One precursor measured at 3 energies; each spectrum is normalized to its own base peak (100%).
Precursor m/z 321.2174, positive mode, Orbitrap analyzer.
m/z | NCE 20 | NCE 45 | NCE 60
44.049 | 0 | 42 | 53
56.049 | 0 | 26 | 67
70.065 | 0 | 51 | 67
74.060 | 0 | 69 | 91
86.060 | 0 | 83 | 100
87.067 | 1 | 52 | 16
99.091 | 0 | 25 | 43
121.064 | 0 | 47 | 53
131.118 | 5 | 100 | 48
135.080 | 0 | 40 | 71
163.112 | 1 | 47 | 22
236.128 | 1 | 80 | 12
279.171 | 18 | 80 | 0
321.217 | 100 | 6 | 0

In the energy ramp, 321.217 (C18H29N2O3+) starts as the base peak and 86.060 (C4H8NO+) ends as it.
{"adduct": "[M+H]+", "fragments": "279.171 C15H23N2O3+; 163.112 C11H15O+; 135.080 C9H11O+; 131.118 C6H15N2O+; 121.064 C8H9O+; 99.091 C5H11N2+; 87.067 C4H9NO+; 86.060 C4H8NO+", "formula": "C18H28N2O3", "smiles": "Cc1ccc(C(C)C)c(OCC(=O)N2CCN(CCO)CC2)c1"}
